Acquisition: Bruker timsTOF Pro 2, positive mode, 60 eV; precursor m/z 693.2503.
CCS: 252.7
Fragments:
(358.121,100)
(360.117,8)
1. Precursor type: [2M+Na]+
2. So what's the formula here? C16H21N3O3S
